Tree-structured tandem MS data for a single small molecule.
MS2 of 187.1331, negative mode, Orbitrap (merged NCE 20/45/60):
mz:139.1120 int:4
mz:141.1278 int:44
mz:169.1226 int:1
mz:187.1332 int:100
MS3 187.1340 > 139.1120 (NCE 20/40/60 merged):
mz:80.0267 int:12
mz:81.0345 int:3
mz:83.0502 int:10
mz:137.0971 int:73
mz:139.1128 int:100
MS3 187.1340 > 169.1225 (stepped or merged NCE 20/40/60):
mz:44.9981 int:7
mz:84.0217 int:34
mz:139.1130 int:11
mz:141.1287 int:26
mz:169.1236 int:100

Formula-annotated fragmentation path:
C10H19O3- -(CH4O2)-> C9H15O-
C10H19O3- -(H2O)-> C10H17O2-
State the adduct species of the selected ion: [M-H]-. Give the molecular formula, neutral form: C10H20O3. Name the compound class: Organic acids and derivatives / Hydroxy acids and derivatives. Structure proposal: CCCCCCCCC(O)C(=O)O. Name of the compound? hydroxydecanoic acid.
